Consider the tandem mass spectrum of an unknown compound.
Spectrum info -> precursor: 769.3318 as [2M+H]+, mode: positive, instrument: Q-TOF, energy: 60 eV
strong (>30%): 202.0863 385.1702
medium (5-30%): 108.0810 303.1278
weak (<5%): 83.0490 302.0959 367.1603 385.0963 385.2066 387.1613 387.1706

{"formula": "C20H24N4O2S", "rdbe": "11", "groups": "amide; secondary amine; benzene ring; piperidine; thiazole", "smiles": "CC1CC1C(=O)Nc1cccc(C(=O)Nc2ncc(C3CCNCC3)s2)c1"}
